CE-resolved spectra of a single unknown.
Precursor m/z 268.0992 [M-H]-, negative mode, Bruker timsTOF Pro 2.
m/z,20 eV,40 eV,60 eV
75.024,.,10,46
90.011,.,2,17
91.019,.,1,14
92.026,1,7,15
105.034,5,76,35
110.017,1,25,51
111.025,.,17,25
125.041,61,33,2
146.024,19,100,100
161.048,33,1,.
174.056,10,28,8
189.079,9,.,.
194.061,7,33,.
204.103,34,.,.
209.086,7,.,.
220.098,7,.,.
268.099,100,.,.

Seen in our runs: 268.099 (C13H15FNO4-) tops the low-energy scan, 146.024 (C8H4NO2-) tops the high-energy scan.
Fragments: 204.103 C12H14NO2-, 161.048 C9H7NO2-, 146.024 C8H4NO2-, 125.041 C7H6FO-, 111.025 C6H4FO-, 110.017 C6H3FO-, 105.034 C7H5O-, 92.026 C6H4O-
Formula: C13H16FNO4
Smiles: COc1ccc(C(=O)NC(C(=O)O)C(C)C)c(F)c1
